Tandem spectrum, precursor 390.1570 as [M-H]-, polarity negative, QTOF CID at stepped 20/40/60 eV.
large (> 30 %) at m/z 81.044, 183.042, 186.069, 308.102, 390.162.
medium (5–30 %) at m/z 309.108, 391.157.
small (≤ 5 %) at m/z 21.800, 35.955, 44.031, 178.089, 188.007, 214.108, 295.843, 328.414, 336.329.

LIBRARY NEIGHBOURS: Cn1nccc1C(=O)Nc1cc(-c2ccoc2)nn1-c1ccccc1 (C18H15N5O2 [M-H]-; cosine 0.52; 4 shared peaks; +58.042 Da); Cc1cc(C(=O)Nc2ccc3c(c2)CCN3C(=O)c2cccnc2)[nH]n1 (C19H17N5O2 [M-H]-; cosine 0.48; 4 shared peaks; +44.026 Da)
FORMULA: C21H21N5O3
SMILES: CCC(=O)Nc1cccc(C(=O)Nc2cc(C(N)=O)ccc2-n2cc(C)cn2)c1
